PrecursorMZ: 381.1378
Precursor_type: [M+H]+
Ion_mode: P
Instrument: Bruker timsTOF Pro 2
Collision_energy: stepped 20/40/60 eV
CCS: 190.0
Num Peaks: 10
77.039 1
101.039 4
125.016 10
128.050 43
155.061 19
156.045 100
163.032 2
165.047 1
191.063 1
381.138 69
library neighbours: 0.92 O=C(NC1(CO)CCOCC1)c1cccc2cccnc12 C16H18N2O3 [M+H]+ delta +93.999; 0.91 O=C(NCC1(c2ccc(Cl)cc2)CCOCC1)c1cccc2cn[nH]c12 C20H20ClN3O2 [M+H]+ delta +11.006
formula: C22H21ClN2O2
fragments: 156.045 C10H6NO+; 155.061 C10H7N2+; 128.050 C9H6N+
diagnostic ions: 125.016 = chlorobenzyl
smiles: O=C(NCC1(c2ccccc2Cl)CCOCC1)c1cccc2cccnc12
